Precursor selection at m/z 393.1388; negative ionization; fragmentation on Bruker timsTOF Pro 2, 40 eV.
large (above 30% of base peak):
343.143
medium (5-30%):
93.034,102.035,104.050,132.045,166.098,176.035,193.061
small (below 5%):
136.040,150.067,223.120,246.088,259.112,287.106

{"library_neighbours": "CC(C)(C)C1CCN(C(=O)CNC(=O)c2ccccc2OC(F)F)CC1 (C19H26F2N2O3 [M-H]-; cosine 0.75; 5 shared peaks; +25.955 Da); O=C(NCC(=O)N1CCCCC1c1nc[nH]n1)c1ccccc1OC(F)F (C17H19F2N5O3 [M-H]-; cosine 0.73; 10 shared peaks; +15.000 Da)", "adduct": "[M-H]-", "candidate_formulas": "C15H21F3N4O5 (-0.8 ppm), C18H26ClF3N2S (+0.9 ppm), C18H20F2N4O4 (+2.1 ppm), C17H24F2O8 (+5.5 ppm), C23H20F2N2O2 (-8.1 ppm); 145 CHNOPSFCl formulas within 10 ppm", "formula": "C18H20F2N4O4", "smiles": "N1(C(=O)CNC(=O)c2ccccc2OC(F)F)CCC(c2nc(C)no2)CC1"}
